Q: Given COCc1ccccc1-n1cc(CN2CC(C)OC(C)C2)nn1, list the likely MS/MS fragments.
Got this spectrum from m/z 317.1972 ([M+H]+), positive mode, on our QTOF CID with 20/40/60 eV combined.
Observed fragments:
mass,norm. int.,assignment
257.1656,100,
144.0818,66,
128.1080,45,C7H14NO+
317.1976,33,C17H25N4O2+
142.0663,25,
130.0659,24,
115.0551,23,
143.0734,17,
108.0816,12,C7H10N+
91.0550,10,C7H7+
118.0660,9,
112.0765,8,C6H10NO+
171.0934,8,
140.1080,7,
128.0520,6,
Ion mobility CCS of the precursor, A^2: 178.8
